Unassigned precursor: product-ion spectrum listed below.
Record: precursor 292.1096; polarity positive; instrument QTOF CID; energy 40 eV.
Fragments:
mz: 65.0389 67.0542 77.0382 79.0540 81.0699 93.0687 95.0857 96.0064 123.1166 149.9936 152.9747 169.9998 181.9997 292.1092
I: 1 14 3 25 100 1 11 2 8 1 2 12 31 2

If [M+H-H2O]+ is correct, the neutral compound is 292.1096 + 17.0033 = 309.1129 Da.
We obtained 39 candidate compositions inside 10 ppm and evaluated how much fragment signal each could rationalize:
C15H20NO4P -0.3 ppm, 100%
C16H20ClNO3 -0.9 ppm, 100%
C14H16FN3O4 +1.3 ppm, 99%
C12H18F3N3OS +2.0 ppm, 100%
C10H21ClN5O2P +2.4 ppm, 100%
Both C12H18F3N3OS and C15H20NO4P account for the product ions equally. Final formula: C12H18F3N3OS (+2.0 ppm, RDBE 4).
Fragment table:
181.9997 C4H3F3N3S+, loss of C8H14
169.9998 C3H3F3N3S+, loss of C9H14
81.0699 C6H9+, loss of C6H8F3N3S
79.0540 C6H7+, loss of C6H10F3N3S
67.0542 C5H7+, loss of C7H10F3N3S
Solution: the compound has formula C12H18F3N3OS and SMILES OC1CCCCC1CCCNc1nnc(C(F)(F)F)s1.
